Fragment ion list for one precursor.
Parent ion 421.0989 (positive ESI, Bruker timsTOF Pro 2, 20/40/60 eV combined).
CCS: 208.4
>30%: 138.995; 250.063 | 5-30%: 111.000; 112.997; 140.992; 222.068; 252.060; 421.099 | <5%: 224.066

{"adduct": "[M+H]+", "neutral_mass": "420.0911", "formula": "C20H21ClN2O4S", "rdbe": "11", "groups": "amide, benzene ring, piperidine, aryl chloride", "smiles": "CS(=O)(=O)c1ccc(NC(=O)C2CCCN(C(=O)c3ccc(Cl)cc3)C2)cc1"}
